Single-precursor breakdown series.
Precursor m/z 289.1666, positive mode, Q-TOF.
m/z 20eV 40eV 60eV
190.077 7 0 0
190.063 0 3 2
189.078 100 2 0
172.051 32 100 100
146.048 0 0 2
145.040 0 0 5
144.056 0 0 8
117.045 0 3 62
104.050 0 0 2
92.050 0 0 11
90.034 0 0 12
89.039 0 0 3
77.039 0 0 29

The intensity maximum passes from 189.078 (C9H9N4O+) at low energy to 172.051 (C9H6N3O+) at high energy.
ADDUCT: [M+H]+
FORMULA: C15H20N4O2
SMILES: OCC(C)(CCC)NC(=O)c1ncn(-c2ccccc2)n1
